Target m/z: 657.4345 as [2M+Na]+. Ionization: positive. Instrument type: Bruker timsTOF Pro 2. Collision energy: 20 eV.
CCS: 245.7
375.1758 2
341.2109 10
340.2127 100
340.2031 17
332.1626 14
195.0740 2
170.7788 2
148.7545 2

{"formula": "C17H27N5O"}
